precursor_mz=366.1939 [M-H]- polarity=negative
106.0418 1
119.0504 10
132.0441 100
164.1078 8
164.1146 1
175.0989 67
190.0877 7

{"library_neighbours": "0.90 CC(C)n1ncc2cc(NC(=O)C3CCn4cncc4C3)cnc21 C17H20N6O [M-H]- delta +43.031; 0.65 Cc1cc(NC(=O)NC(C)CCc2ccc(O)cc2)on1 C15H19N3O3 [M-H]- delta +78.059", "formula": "C20H25N5O2", "fragments": "175.0989 C9H11N4-, 164.1078 C10H14NO-, 119.0504 C8H7O-", "name": "1-[4-(4-hydroxyphenyl)butan-2-yl]-3-[1-(propan-2-yl)-1H-pyrazolo[3,4-b]pyridin-5-yl]urea", "smiles": "CC(CCc1ccc(O)cc1)NC(=O)Nc1cnc2c(cnn2C(C)C)c1", "instrument": "Bruker timsTOF Pro 2", "collision_energy": "40 eV", "ccs": "196.2"}
